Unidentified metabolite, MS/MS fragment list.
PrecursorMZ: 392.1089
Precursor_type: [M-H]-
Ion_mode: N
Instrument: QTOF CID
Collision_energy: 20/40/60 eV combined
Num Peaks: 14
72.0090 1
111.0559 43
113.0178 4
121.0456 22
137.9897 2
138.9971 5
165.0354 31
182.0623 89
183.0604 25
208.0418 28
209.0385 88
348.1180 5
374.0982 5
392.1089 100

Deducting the [M-H]- adduct from the precursor gives 392.1089 + 1.0073 = 393.1162 Da.
Mass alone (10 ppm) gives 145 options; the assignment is C18H20FN3O4S, error +0.8 ppm, RDBE 10.
Working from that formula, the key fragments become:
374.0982 C18H17FN3O3S-, loss of water (H2O)
348.1180 C17H19FN3O2S-, loss of carbon dioxide (CO2)
209.0385 C9H9N2O2S-, loss of C9H10FNO2
208.0418 C10H7FNO3-, loss of C8H12N2OS
182.0623 C9H9FNO2-, loss of C9H10N2O2S
165.0354 C9H6FO2-, loss of C9H13N3O2S
138.9971 C5H3N2OS-, loss of C13H16FNO3
121.0456 C8H6F-, loss of C10H13N3O4S
113.0178 C4H5N2S-, loss of C14H14FNO4
Product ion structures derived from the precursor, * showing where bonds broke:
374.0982 *C(=O)C(Cc1ccc(F)cc1)NC(=O)Cc1csc(NC(=O)C(C)C)n1
348.1180 *C(Cc1ccc(F)cc1)NC(=O)Cc1csc(NC(=O)C(C)C)n1
209.0385 *C(=O)Cc1csc(NC(=O)C(C)C)n1
208.0418 *C(=O)NC(Cc1ccc(F)cc1)C(=O)O
Everything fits CC(C)C(=O)Nc1nc(CC(=O)NC(Cc2ccc(F)cc2)C(=O)O)cs1, a C18H20FN3O4S molecule.
